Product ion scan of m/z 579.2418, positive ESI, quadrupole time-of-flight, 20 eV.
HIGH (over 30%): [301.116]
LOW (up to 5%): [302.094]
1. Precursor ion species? [2M+Na]+
2. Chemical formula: C14H18N2O4
3. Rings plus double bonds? 7
